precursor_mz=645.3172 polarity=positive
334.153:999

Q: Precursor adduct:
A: [2M+Na]+
Q: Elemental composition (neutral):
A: C18H21N3O2
Q: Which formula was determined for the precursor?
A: C36H42N6NaO4+
Q: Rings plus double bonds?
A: 10
Q: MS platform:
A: Bruker timsTOF Pro 2
Q: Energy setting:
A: 20/40/60 eV combined
Q: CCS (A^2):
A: 267.1
